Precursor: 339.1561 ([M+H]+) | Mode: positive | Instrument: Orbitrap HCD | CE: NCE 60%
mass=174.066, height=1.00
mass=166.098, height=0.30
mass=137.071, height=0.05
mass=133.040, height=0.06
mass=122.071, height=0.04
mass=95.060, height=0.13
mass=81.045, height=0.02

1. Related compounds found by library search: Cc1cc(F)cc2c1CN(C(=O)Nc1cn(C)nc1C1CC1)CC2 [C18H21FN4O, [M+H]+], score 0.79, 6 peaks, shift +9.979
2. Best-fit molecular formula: C17H18N6O2
3. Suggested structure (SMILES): Cc1nc2ccc(NC(=O)c3cc(N4CCOCC4)ncn3)cc2[nH]1
